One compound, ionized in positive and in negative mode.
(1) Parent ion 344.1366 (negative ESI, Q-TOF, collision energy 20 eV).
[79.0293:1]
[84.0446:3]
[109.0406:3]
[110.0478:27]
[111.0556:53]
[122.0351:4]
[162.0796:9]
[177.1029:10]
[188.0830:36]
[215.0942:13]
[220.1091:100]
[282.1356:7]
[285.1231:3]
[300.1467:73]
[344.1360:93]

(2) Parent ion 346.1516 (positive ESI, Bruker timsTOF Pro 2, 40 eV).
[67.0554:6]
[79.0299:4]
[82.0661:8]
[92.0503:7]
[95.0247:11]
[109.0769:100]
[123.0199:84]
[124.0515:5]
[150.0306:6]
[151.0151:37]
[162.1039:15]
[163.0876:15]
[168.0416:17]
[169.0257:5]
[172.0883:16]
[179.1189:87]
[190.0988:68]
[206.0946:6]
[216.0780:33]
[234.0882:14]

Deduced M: 345.1439 from 344.1366 as [M-H]-, 345.1443 from 346.1516 as [M+H]+.
{"formula": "C16H19N5O4", "fragments": "from the [M-H]- precursor, 300.1467 C15H18N5O2-; 220.1091 C11H14N3O2-; 188.0830 C10H10N3O-; 177.1029 C10H13N2O-; 111.0556 C5H7N2O-", "smiles": "CC(C)c1nc(C2(NC(=O)c3cnc(C(=O)O)cn3)CCCC2)no1"}
